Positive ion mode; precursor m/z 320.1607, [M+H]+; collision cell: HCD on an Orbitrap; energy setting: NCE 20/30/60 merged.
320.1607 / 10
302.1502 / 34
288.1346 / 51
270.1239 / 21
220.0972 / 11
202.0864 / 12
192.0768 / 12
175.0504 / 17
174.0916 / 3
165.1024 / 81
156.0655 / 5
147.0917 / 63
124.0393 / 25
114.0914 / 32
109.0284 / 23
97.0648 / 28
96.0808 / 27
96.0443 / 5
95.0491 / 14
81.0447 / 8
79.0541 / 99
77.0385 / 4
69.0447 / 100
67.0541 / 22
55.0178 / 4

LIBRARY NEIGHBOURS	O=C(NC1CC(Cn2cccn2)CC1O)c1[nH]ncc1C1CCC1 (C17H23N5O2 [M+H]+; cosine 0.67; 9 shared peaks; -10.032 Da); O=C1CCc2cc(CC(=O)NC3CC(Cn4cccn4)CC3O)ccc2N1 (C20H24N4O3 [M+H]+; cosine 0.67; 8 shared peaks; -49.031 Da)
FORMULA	C16H21N3O4
GROUPS	amide, alcohol, methoxy, furan, pyrazole
SMILES	COCc1ccoc1C(=O)NC1CC(Cn2cccn2)CC1O
